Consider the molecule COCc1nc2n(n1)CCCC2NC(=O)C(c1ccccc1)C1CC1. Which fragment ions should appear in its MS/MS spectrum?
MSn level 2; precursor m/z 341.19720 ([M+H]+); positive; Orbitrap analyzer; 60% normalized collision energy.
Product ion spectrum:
mid [5–30 %] | 45.03331 [C2H5O+]; 68.04911 [C4H6N+]; 81.06946; 107.01239; 116.06171 [C9H8+]; 129.06959 [C10H9+]; 134.07103 [C7H8N3+]; 136.08664 [C7H10N3+]; 143.08527 [C11H11+]; 144.08028 [C10H10N+]; 151.09761 [C7H11N4+]; 152.08154 [C7H10N3O+]; 166.09740 [C8H12N3O+]; 170.05969 [C11H8NO+]; 195.08749 [C8H11N4O2+]; 200.08164 [C11H10N3O+]
high [> 30 %] | 91.05386 [C7H7+]; 131.08521 [C10H11+]; 150.08970 [C7H10N4+]; 171.05503
